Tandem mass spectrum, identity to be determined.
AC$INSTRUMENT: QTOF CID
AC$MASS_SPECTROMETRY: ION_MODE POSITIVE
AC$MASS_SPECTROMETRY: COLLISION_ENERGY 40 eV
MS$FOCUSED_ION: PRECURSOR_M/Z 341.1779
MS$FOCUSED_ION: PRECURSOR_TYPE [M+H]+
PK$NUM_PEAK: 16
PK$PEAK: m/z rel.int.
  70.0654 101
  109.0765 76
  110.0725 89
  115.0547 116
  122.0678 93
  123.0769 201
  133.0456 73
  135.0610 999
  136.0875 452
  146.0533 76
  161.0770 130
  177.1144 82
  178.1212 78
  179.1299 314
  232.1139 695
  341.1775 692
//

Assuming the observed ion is [M+H]+, M is 341.1779 - 1.0073 = 340.1706 Da.
Of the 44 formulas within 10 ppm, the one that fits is C19H21FN4O (+2.0 ppm, RDBE 11).
Reading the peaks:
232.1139 C14H15FNO+, loss of C5H7N3
146.0533 C10H7F+, loss of C9H15N4O
135.0610 C9H8F+, loss of C10H14N4O
133.0456 C9H6F+, loss of C10H16N4O
115.0547 C9H7+, loss of C10H15FN4O
70.0654 C4H8N+, loss of C15H14FN3O
Identified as Cc1nccc(N2CCN(C(=O)C3(c4cccc(F)c4)CC3)CC2)n1 (molecular formula C19H21FN4O).
